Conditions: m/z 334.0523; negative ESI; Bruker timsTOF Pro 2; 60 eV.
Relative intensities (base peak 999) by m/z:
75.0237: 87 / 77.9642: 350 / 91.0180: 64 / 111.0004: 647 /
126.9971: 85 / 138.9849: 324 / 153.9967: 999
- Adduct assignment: [M-H]-
- What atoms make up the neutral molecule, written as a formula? C13H18ClNO5S
- Which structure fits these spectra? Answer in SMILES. CC(C)C(C)(O)CNS(=O)(=O)c1ccc(C(=O)O)c(Cl)c1
